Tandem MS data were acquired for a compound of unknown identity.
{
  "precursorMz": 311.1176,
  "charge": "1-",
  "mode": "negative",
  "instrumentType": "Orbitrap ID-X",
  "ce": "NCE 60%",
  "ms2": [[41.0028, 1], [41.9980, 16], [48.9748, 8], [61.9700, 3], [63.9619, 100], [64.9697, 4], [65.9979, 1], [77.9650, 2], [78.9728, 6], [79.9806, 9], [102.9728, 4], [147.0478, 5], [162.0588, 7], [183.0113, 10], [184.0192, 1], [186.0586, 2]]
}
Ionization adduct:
[M-H]-
State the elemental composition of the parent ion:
C13H19N4O3S-
Empirical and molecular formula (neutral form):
C13H20N4O3S
Substructure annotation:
amide; sulfonamide
Candidate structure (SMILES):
O=C(NS(=O)(=O)C1CCCCC1)c1cn(CC2CC2)nn1
